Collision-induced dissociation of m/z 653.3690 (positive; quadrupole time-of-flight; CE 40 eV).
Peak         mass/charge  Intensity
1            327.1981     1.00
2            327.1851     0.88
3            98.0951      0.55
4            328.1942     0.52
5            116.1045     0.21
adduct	[2M+H]+
neutral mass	326.1806
formula	C17H24F2N2O2
fragments	98.0951 C6H12N+
groups	alcohol; urea; benzene ring; aryl fluoride
smiles	CC(C)C(NC(=O)N1CC(C(C)(C)O)C1)c1ccc(F)cc1F
